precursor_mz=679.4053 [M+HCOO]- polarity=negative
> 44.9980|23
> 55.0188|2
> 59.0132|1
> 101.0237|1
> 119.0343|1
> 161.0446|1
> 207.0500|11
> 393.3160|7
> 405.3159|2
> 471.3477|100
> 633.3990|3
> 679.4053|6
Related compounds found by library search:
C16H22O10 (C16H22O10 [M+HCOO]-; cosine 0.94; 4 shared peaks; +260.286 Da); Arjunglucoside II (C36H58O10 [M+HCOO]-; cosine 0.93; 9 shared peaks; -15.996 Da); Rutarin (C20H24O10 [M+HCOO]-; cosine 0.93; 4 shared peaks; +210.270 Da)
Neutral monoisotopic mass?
634.4081
Determine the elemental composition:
C36H58O9
Which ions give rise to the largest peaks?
471.3477 C30H47O4-, 393.3160 C28H41O-, 207.0500 C7H11O7-, 44.9980 CHO2-
Top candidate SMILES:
CC1(C)CCC2(C(=O)OC3OC(CO)C(O)C(O)C3O)CCC3(C)C(=CCC4C5(C)CCC(O)C(C)(CO)C5CCC43C)C2C1
MS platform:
Orbitrap ID-X, MSn scans merged into one pseudo-MS2
Which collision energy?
merged NCE 20/30/40/60
